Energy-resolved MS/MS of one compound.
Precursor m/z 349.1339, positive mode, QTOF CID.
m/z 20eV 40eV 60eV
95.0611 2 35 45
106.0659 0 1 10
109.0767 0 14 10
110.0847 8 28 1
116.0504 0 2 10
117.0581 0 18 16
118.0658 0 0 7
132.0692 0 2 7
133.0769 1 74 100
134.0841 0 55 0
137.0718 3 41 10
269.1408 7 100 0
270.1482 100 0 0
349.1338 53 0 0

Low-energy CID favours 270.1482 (C15H18N4O+), whereas high-energy CID favours 133.0769 (C8H9N2+).
Q: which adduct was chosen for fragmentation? [M+H]+
What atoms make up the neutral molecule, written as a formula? C16H20N4O3S
Assigned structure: Cn1cc(CCC(=O)Nc2cccc3c2CCN3S(C)(=O)=O)cn1
